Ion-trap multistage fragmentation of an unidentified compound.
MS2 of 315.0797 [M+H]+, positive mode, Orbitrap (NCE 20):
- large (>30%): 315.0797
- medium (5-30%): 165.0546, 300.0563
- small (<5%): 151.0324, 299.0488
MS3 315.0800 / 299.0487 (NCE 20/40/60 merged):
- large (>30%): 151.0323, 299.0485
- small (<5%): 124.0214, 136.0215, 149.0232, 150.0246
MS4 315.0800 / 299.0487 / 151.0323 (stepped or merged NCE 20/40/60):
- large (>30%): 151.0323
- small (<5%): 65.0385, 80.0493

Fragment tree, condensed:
C16H15N2O3S+, minus CH4 gives C15H11N2O3S+, minus C8H4O3 gives C7H7N2S+
Formula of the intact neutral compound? C16H14N2O3S
Candidate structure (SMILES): COc1cccc(C(=O)Nc2ccc3ncsc3c2)c1OC
